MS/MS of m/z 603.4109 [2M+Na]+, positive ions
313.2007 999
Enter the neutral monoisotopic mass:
290.2107
Q: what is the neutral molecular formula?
C16H26N4O
MS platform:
Bruker timsTOF Pro 2
Energy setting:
40 eV
CCS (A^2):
246.5
